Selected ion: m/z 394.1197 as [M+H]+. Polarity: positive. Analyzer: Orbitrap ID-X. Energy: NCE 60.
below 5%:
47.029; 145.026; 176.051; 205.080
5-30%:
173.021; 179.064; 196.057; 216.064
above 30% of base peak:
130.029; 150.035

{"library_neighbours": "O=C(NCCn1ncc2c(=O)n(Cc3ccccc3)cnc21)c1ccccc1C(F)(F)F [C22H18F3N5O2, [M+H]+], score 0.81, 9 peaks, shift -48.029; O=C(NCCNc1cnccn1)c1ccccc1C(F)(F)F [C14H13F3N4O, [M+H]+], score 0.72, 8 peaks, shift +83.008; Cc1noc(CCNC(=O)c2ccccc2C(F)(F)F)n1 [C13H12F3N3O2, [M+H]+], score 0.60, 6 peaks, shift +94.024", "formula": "C19H18F3N3OS", "precursor_ion": "C19H19F3N3OS+", "groups": "amide, benzene ring, thiophene, pyrazole, trifluoromethyl", "smiles": "Cc1c(-c2cccs2)c(C)nn1CCNC(=O)c1ccccc1C(F)(F)F"}
